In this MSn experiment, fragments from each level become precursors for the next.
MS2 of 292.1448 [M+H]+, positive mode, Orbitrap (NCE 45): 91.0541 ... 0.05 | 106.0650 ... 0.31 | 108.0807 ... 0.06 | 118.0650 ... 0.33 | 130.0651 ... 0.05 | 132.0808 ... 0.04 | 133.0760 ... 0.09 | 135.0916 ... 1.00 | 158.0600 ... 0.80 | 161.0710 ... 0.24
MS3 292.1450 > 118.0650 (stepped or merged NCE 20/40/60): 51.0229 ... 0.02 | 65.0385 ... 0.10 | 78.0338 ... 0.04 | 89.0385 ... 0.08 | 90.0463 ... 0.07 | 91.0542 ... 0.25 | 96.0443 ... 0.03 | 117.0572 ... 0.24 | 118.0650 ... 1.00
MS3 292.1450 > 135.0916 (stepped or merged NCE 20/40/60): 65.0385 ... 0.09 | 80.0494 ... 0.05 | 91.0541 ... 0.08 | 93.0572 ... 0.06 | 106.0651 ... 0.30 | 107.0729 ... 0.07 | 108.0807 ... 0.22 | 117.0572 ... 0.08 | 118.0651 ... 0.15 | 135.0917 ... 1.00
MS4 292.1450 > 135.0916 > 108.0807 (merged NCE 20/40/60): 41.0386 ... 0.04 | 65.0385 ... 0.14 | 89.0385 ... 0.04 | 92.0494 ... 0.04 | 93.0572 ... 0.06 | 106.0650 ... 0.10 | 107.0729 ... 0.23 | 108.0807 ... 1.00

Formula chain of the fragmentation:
C18H18N3O+ -(C10H10N2O)-> C8H8N+
C18H18N3O+ -(C10H7NO)-> C8H11N2+ -(CHN)-> C7H10N+
Composition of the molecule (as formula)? C18H17N3O. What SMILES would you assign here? c1ccc(C)c2[nH]c(C(=O)N3CCc4ncccc4C3)cc12.
